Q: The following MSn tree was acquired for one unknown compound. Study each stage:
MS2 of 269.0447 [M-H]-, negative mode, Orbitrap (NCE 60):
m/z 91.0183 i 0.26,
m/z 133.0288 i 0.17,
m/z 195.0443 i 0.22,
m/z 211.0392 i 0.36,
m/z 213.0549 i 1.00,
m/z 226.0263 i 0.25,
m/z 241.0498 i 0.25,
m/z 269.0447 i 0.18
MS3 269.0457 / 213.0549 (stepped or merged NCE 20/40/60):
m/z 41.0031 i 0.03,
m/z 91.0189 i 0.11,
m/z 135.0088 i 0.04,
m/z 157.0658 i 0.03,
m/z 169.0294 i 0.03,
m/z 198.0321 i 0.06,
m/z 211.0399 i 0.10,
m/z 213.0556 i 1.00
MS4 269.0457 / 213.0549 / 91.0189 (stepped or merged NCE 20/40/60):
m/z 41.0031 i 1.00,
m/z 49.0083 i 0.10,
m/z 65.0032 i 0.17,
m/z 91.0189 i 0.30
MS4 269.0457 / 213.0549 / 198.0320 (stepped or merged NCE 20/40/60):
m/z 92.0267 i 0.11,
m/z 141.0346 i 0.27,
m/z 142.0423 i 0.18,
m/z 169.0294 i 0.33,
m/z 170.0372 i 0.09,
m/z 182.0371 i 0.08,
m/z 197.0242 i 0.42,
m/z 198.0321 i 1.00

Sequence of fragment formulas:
C15H9O5-, minus C2O2 gives C13H9O3-, minus C7H6O2 gives C6H3O-
C15H9O5-, minus C2O2 gives C13H9O3-, minus CH3 gives C12H6O3-
Q: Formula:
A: C15H10O5
Q: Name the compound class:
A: Phenylpropanoids and polyketides > Isoflavonoids
Q: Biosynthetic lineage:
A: Shikimates and Phenylpropanoids; Isoflavonoids; Isoflavones
Q: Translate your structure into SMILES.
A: O=c1c(-c2ccc(O)c(O)c2)coc2cc(O)ccc12
Q: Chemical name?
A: 3',4',7-Trihydroxyisoflavone
